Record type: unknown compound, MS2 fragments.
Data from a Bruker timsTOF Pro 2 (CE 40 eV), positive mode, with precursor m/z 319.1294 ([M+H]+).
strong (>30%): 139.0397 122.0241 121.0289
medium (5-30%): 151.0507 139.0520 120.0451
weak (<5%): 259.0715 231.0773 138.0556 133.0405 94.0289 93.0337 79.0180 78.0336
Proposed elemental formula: C16H18N2O5. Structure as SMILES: Cc1oc(CNC(=O)c2ccc(OC(C)C)nc2)cc1C(=O)O.
